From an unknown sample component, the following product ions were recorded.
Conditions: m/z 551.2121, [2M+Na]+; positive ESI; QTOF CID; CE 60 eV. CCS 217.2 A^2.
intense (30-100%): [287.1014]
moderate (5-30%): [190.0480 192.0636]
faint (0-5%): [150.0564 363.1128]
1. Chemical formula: C13H16N2O4
2. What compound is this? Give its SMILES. N1(C(=O)CCn2ccccc2=O)CCC(C(=O)O)C1
